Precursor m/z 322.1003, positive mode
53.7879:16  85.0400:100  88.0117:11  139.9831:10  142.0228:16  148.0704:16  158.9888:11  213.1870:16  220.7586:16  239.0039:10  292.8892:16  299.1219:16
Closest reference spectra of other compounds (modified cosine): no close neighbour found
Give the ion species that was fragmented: [M+H]+
Predicted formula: C15H13F2N3O3
Predicted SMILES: O=C(O)Cn1cc(NC(=O)C2CC2c2ccc(F)c(F)c2)cn1
Which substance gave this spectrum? 2-{4-[2-(3,4-difluorophenyl)cyclopropaneamido]-1H-pyrazol-1-yl}acetic acid
Which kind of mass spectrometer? Bruker timsTOF Pro 2
Energy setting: 20/40/60 eV combined
Collision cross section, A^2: 263.9
